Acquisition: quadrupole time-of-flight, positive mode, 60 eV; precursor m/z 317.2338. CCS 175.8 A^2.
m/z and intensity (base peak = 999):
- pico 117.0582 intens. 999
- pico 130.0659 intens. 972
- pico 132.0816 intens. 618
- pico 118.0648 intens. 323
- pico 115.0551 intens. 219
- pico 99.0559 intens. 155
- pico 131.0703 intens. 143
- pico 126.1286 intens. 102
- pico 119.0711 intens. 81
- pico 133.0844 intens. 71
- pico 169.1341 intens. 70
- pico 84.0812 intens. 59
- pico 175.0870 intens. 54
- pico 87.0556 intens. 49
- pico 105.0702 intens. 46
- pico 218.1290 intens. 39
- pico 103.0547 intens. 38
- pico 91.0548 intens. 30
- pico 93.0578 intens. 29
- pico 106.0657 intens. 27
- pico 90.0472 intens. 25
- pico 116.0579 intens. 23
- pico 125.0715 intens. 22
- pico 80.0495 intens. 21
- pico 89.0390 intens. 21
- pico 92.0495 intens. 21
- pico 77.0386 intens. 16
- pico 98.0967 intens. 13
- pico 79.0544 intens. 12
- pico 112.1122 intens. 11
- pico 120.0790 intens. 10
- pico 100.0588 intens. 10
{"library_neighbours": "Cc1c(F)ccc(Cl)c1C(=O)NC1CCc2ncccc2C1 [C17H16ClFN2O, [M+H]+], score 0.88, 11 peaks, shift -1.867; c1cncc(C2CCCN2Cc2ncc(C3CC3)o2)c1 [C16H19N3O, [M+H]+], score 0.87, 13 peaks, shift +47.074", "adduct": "[M+H]+", "formula": "C18H28N4O", "fragments": "169.1341 C9H17N2O+; 132.0816 C9H10N+; 130.0659 C9H8N+; 126.1286 C8H16N+; 117.0582 C8H7N+; 115.0551 C9H7+; 99.0559 C4H7N2O+; 84.0812 C5H10N+", "diagnostic_ions": "84.0812 = tetrahydropyridinium (piperidine type)", "rdbe": "7", "groups": "tertiary amine, urea, pyridine, piperidine, pyrrolidine", "smiles": "CC1CCN(CCNC(=O)N2CCCC2c2cccnc2)CC1", "name": "N-[2-(4-methylpiperidin-1-yl)ethyl]-2-(pyridin-3-yl)pyrrolidine-1-carboxamide"}
